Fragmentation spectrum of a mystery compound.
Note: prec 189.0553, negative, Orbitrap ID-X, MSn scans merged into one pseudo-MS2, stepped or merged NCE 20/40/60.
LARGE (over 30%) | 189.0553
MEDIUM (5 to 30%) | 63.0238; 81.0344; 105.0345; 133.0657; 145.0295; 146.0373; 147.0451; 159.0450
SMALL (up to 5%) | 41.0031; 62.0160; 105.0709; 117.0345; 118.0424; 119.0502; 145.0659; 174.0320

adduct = [M-H]-
formula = C11H10O3
smiles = Cc1cc2c(C)cc(O)cc2c(=O)o1
